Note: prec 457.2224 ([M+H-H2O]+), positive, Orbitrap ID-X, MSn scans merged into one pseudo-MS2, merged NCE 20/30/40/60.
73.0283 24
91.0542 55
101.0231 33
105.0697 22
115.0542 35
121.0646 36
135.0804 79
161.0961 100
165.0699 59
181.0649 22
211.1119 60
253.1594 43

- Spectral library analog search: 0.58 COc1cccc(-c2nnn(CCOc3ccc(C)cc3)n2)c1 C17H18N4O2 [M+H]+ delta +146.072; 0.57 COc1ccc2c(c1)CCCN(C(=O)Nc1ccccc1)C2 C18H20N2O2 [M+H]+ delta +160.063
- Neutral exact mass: 474.2254
- What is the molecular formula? C26H34O8
- SMILES: C1C(C)C2=CC(=O)C=CC2(C)C2C(O)CC3(C)C(CCC3(O)C(=O)COC(=O)CCC(=O)O)C12
- Proposed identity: Methylprednisolone hemisuccinate
